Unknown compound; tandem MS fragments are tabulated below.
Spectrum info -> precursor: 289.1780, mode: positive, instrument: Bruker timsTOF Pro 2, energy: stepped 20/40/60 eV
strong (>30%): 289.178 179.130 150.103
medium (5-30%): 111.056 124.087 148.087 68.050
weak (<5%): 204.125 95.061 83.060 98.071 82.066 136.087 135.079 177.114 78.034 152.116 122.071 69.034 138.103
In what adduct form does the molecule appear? [M+H]+
Formula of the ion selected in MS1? C14H21N6O+
From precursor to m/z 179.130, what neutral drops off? C5H6N2O
Write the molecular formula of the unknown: C14H20N6O
Structure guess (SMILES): CCc1nc2n(n1)CC(NCc1nnc(C3CC3)o1)CC2
